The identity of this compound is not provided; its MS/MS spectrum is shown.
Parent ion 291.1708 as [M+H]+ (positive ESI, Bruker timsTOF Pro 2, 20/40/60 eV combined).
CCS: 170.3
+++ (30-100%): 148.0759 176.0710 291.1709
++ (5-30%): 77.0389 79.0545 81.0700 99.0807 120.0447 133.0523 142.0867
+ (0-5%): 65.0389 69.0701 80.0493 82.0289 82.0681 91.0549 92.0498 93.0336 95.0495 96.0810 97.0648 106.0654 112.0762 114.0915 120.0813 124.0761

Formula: C16H22N2O3
Smiles: C1COc2ccc(C(=O)N3CCC(CCO)C3)cc2N1C
